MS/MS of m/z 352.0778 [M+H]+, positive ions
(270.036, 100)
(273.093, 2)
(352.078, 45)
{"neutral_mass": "351.0711", "candidate_formulas": "C20H11F2NO3 (-0.5 ppm), C14H13N3O8 (+0.7 ppm), C12H13ClF3N5O2 (-1.3 ppm), C15H17N3O3S2 (-1.7 ppm), C16H18NO4PS (+3.2 ppm); 54 CHNOPSFCl formulas within 5 ppm", "formula": "C15H17N3O3S2", "fragments": "270.036 C10H12N3O2S2+", "smiles": "C=CCCC(=O)Nc1nc(-c2ccc(NS(C)(=O)=O)cc2)cs1", "instrument": "Orbitrap ID-X", "collision_energy": "20% (normalized)"}
